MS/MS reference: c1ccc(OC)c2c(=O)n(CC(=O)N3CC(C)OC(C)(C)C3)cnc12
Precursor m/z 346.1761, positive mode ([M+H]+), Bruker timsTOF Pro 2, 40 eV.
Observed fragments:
big peaks: 142.1233 [C8H16NO+], 189.0663 [C10H9N2O2+], 346.1763 [C18H24N3O4+]. mid-size peaks: 217.0613 [C11H9N2O3+], 112.1128 [C7H14N+], 128.1078 [C7H14NO+], 159.0560 [C9H7N2O+], 162.0553.
CCS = 186.4
